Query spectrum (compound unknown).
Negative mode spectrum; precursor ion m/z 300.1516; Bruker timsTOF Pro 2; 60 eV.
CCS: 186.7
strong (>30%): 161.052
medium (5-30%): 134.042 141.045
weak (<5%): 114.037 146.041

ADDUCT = [M-H]-
NEUTRAL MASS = 301.1590
PRECURSOR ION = C17H19FN3O-
FRAGMENTS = 161.052 C9H6FN2-; 141.045 C9H5N2-
FORMULA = C17H20FN3O
RDBE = 9
GROUPS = amide, aniline nitrogen, benzene ring, pyridine, piperidine, aryl fluoride
SMILES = CC(=O)N1CCC(CNc2ccnc3c(F)cccc23)CC1
